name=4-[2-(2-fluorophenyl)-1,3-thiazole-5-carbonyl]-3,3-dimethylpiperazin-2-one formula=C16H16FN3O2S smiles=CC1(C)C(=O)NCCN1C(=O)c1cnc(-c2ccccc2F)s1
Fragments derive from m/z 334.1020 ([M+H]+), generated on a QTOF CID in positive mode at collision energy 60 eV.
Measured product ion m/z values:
S (above 30% of base peak) at m/z 180.0286 [C9H7FNS+], 178.0130 [C9H5FNS+].
M (5-30%) at m/z 160.0220 [C9H6NS+], 152.0104, 139.0021, 133.0113, 127.0873 [C6H11N2O+], 122.0405, 116.0503, 84.0813 [C5H10N+].
W (below 5%) at m/z 206.0437, 206.0077 [C10H5FNOS+], 151.0019, 134.0405, 89.0387, 85.0765 [C4H9N2+].
Collision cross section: 178.7
